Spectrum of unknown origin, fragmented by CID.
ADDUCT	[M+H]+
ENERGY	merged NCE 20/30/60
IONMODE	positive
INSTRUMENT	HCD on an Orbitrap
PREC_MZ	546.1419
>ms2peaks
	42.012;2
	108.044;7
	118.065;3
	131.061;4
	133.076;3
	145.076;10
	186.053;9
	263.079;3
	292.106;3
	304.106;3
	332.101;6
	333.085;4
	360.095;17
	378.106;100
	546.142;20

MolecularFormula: C25H22F3N5O4S. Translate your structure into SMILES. Cc1c(-c2ccnn2C)cc(C(=O)NCc2ccc(S(C)(=O)=O)cn2)c(=O)n1-c1cccc(C(F)(F)F)c1.
